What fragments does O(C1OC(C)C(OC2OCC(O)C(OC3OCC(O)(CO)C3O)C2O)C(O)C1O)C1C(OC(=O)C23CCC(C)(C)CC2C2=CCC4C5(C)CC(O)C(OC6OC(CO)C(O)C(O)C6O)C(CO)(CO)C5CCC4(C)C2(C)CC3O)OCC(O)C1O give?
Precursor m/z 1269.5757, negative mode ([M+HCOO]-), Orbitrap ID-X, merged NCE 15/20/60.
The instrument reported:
intense: 71.0132	85.0288	89.0237	101.0237	113.0237	115.0394	131.0342	143.0342.
